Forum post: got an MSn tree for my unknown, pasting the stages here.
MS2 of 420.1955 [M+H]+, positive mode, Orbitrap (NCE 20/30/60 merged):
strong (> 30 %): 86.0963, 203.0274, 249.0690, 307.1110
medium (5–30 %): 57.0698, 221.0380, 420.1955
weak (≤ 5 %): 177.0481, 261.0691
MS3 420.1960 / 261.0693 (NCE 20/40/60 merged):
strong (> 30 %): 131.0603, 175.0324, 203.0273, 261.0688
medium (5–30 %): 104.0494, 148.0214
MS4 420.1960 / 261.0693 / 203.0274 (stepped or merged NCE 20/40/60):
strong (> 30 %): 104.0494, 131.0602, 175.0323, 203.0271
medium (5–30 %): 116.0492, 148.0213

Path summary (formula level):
C21H30N3O4S+, minus C8H17NO2 gives C13H13N2O2S+, minus C3H6O gives C10H7N2OS+
1. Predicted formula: C21H29N3O4S
2. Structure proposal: C(=O)(CNCC(C)C)Nc1c(C(=O)OCC)sc2nc3c(cc12)COC(C)(C)C3
